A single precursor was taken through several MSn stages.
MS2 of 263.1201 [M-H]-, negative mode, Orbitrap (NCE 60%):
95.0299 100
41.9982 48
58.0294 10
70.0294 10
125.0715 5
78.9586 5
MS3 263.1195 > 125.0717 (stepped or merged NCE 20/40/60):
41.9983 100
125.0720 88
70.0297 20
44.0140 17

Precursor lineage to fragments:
C14H16FN2O2- -(C8H7FO)-> C6H9N2O-
1. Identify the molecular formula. C14H17FN2O2
2. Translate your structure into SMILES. CC(=O)N1CCC(NC(=O)c2ccc(F)cc2)CC1
